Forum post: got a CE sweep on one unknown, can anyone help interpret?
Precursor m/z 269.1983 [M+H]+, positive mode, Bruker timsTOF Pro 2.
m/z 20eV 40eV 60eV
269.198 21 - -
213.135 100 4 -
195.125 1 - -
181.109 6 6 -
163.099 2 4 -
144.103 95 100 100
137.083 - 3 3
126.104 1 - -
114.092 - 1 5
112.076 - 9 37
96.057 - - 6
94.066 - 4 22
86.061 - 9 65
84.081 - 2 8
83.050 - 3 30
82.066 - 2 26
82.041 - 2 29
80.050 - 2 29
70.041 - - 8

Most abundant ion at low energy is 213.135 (C9H17N4O2+); at high energy it is 144.103 (C7H14NO2+).
Fragments: 213.135 C9H17N4O2+; 144.103 C7H14NO2+; 112.076 C6H10NO+; 94.066 C6H8N+; 86.061 C4H8NO+; 83.050 C5H7O+; 82.066 C5H8N+; 82.041 C3H4N3+
Formula: C13H24N4O2
Smiles: COC1CC(CO)N(Cc2ncnn2C(C)(C)C)C1
